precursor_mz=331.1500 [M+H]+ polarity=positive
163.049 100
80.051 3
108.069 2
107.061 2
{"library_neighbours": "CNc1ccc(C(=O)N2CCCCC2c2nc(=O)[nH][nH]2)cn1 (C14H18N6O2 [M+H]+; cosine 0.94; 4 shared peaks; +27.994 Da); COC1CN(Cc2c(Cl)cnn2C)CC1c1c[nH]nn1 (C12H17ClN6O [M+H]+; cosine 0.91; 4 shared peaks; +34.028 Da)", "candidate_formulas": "C15H21ClF2N4 (+1.3 ppm), C13H17F3N6O (+3.4 ppm), C26H18 (+5.7 ppm); 57 CHNOPSFCl formulas within 10 ppm", "formula": "C13H17F3N6O", "fragments": "163.049 C6H6F3N2+", "smiles": "COC1CN(Cc2cc(C(F)(F)F)nn2C)CC1c1c[nH]nn1", "instrument": "Bruker timsTOF Pro 2", "collision_energy": "40 eV", "ccs": "175.9"}
